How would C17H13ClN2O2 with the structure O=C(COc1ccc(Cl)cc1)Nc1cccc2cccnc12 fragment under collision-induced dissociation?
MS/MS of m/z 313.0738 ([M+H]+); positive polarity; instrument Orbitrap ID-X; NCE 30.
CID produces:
m/z|intensité
141.0101|6
144.0681|21
145.0759|13
154.0558|2
157.0759|36
168.0681|100
185.0709|24
186.0788|10
295.0636|14
313.0740|23
